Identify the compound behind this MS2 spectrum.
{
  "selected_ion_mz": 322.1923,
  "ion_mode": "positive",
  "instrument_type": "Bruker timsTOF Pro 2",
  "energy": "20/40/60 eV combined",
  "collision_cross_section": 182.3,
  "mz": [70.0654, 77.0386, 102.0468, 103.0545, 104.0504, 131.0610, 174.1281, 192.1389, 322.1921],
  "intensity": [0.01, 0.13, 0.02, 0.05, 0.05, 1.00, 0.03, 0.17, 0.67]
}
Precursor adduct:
[M+H]+
Write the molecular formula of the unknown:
C20H23N3O
Which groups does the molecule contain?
alcohol; tertiary amine; benzene ring; piperidine; pyrazole
Annotation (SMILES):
OCC1CN(Cc2ccc3cn[nH]c3c2)CCC1c1ccccc1
